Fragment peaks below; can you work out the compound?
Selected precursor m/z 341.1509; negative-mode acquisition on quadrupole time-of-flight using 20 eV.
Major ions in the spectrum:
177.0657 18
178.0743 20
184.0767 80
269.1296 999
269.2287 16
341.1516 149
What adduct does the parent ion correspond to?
[M-H]-
What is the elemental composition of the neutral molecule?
C19H22N2O4
Proposed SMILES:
CC(C)N(CCC(=O)O)C(=O)c1ccc(OCc2ccccc2)nc1
